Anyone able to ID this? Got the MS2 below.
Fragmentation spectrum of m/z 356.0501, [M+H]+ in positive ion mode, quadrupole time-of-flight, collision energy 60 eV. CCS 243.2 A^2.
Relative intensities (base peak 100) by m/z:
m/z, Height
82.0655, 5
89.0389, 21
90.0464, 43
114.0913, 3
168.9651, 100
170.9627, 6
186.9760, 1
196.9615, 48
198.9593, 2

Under [M+H]+, neutral M equals 356.0501 - 1.0073 = 355.0428 Da.
Elemental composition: C15H18BrNO4, +2.5 ppm, RDBE 7.
Proposed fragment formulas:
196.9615 C8H6BrO+, loss of C7H13NO3
168.9651 C7H6Br+, loss of C8H13NO4
90.0464 C7H6+, loss of C8H13BrNO4
89.0389 C7H5+, loss of C8H14BrNO4
82.0655 C5H8N+, loss of C10H11BrO4
Putative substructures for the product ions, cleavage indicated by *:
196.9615 *C(=O)c1ccc(C)c(Br)c1
168.9651 *c1ccc(C)c(Br)c1
90.0464 *c1ccc(C)c(*)c1
89.0389 *c1ccc(C)c(*)c1
Compound: COCC1(C(=O)O)CCCN1C(=O)c1ccc(C)c(Br)c1; Formula: C15H18BrNO4
